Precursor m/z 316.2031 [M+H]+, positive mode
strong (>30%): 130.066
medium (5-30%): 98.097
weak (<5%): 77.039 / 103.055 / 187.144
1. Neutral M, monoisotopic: 315.1947
2. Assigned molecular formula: C18H25N3O2
3. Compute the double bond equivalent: 8
4. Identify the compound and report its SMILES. CCNC(=O)OCC1CCCCN1Cc1cccc2[nH]ccc12
5. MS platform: Bruker timsTOF Pro 2
6. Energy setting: 40 eV
7. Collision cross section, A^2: 173.7
